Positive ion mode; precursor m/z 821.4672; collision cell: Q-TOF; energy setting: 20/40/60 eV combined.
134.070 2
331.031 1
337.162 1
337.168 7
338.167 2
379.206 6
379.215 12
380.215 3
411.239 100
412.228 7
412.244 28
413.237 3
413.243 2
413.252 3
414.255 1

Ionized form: [2M+H]+
Exact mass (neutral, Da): 410.2318
Candidate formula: C23H30N4O3
Major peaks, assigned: 411.239 C23H31N4O3+
Inferred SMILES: CC(C)c1ccc2c(c1)C1(CCO2)CC1C(=O)NC1CCc2nc(COC)nn2C1
